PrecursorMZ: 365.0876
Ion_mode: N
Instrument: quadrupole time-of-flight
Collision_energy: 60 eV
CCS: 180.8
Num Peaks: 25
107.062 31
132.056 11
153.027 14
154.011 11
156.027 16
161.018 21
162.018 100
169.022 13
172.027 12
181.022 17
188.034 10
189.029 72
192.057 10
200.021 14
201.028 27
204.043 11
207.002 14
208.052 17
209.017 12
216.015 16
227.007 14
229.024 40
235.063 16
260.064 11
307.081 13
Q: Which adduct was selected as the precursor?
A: [M-H]-
Q: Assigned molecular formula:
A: C16H13F3N4O3
Q: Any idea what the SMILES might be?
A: Cc1ncc(C(=O)Nc2cc(C(F)(F)F)cc3c2OCC(=O)N3)c(C)n1
Q: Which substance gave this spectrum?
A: 2,4-dimethyl-N-[3-oxo-6-(trifluoromethyl)-3,4-dihydro-2H-1,4-benzoxazin-8-yl]pyrimidine-5-carboxamide
